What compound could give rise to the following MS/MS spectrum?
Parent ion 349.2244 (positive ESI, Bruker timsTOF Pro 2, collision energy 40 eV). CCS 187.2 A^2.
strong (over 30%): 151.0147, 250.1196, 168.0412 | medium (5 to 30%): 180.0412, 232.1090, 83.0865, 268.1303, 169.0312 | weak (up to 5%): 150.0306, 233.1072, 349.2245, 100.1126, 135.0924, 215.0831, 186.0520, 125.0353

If [M+H]+ is correct, the neutral compound is 349.2244 - 1.0073 = 348.2171 Da.
With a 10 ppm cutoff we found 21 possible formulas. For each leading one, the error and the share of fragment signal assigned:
C15H29FN4O4 -0.5 ppm, 94%
C16H33N2O4P -1.9 ppm, 94%
C18H28N4O3 +2.8 ppm, 94%
C16H30F2N4S +3.4 ppm, 94%
C13H29ClN8O +5.3 ppm, 94%
Candidate C18H28N4O3 preferred (+2.8 ppm, RDBE 7); candidates such as C15H29FN4O4 achieve the same coverage only with more heteroatom kinds.
Peak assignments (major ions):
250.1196 C12H16N3O3+, loss of C6H13N
232.1090 C12H14N3O2+, loss of C6H15NO
180.0412 C7H6N3O3+, loss of C11H23N
168.0412 C6H6N3O3+, loss of C12H23N
151.0147 C6H3N2O3+, loss of C12H26N2
150.0306 C6H4N3O2+, loss of C12H25NO
83.0865 C6H11+, loss of C12H18N4O3
Result: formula C18H28N4O3, SMILES Cn1nc(C(=O)N2CCCC2(C)C)c(O)c1C(=O)N1CCCC1(C)C
